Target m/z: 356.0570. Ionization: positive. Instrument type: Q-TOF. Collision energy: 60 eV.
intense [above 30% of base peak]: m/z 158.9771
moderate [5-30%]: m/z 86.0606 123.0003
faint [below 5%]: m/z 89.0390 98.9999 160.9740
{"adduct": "[M+H]+", "formula": "C15H15Cl2N3O3", "groups": "amide, benzene ring, morpholine, aryl chloride", "smiles": "Clc1cccc(Cl)c1CC(=O)N1CCOCC1c1nc(C)no1"}
